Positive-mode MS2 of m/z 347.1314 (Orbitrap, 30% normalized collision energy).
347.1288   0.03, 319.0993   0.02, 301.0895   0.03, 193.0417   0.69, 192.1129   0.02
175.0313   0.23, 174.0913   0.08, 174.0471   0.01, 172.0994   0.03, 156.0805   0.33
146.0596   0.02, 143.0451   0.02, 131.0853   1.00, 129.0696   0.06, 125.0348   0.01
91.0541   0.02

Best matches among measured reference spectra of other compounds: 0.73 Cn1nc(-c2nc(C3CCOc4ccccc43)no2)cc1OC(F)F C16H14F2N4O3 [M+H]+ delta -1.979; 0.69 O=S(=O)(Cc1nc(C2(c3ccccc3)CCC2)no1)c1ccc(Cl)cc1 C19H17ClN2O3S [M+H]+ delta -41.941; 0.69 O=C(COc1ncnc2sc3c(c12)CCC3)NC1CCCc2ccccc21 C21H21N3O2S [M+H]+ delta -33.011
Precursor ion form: [M+H]+
Formulas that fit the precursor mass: C17H16F2N4O2 (0.0 ppm), C11H26N2O6S2 (+2.6 ppm), C14H29Cl2O3P (+2.9 ppm), C20H23FS2 (+4.6 ppm); 42 CHNOPSFCl formulas within 5 ppm
What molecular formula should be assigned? C17H16F2N4O2
MS2 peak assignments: 172.0994 C11H12N2+, 131.0853 C10H11+, 129.0696 C10H9+
Compound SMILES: c1(-c2cc(OC(F)F)n(C)n2)nc(C2CCCc3ccccc32)no1
